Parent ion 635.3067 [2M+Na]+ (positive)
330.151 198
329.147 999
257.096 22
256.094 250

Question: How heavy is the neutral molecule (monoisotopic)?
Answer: 306.1580
Question: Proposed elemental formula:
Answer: C16H22N2O4
Question: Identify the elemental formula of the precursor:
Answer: C32H44N4NaO8+
Question: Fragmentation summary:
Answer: 329.147 C16H22N2NaO4+; 256.094 C13H15NNaO3+
Question: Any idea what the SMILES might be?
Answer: CNC(=O)CC1(O)CCCN(C(=O)c2ccoc2C2CC2)C1
Question: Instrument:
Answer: Bruker timsTOF Pro 2
Question: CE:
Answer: 60 eV
Question: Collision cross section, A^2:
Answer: 242.2
